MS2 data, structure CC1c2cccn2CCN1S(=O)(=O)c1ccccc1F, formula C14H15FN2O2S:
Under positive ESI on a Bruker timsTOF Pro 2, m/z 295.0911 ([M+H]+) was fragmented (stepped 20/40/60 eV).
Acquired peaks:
94.065 52 C6H8N+
95.029 28 C6H4F+
106.065 11 C7H8N+
107.071 12
121.077 32 C7H9N2+
135.092 30 C8H11N2+
158.991 13 C6H4FO2S+
295.091 100 C14H16FN2O2S+
CCS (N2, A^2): 160.0
